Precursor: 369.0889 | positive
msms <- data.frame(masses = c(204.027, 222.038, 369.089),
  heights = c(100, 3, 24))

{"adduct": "[M+H]+", "formula": "C17H15F3N2O2S", "groups": "amide; thioether; benzene ring; pyridine; trifluoromethyl", "smiles": "CC1CN(C(=O)c2cccn(CC(F)(F)F)c2=O)c2ccccc2S1", "name": "3-(2-methyl-3,4-dihydro-2H-1,4-benzothiazine-4-carbonyl)-1-(2,2,2-trifluoroethyl)-1,2-dihydropyridin-2-one", "instrument": "Bruker timsTOF Pro 2", "collision_energy": "20 eV", "ccs": "176.3"}
